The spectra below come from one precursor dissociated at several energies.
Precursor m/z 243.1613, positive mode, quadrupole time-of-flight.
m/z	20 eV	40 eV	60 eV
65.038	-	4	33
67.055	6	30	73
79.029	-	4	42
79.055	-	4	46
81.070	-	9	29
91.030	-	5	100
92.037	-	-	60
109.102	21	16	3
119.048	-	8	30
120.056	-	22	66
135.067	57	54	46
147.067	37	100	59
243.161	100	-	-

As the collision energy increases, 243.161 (C14H19N4+) gives way to 91.030 (C5H3N2+) as the dominant ion.
1. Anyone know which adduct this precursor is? [M+H]+
2. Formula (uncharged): C14H18N4
3. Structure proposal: Cc1cc(C#N)c(NCCC2=CCCCC2)nn1
